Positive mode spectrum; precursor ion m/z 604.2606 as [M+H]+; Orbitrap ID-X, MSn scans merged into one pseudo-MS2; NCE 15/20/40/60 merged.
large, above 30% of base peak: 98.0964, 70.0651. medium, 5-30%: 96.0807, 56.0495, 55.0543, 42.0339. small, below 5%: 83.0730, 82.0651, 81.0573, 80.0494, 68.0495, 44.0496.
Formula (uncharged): C32H35ClFN7O2
SMILES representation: C1CN(C(=O)C(=C)F)C(CC#N)CN1c1nc(OCC2CCCN2C)nc2c1CCN(c1cccc3cccc(Cl)c13)C2
